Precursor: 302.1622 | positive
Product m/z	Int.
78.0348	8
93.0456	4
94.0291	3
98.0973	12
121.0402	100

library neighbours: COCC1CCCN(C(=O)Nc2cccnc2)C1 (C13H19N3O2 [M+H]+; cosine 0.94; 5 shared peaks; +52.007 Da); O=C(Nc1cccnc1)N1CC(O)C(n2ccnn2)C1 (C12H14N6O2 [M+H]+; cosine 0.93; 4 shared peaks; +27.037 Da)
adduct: [M+H]+
formula: C15H19N5O2
fragments: 121.0402 C6H5N2O+, 98.0973 C6H12N+, 78.0348 C5H4N+
smiles: Cc1nc(C2CCCCCN2C(=O)Nc2cccnc2)no1
instrument: Bruker timsTOF Pro 2
collision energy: 60 eV
ccs: 174.6
